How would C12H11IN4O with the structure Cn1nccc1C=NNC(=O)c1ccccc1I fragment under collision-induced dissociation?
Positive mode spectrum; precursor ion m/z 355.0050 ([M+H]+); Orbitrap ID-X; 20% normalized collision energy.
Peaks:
83.0598,117 [C4H7N2+]
108.0551,694 [C5H6N3+]
230.9298,221 [C7H4IO+]
272.9512,31 [C8H6IN2O+]
355.0045,999 [C12H12IN4O+]
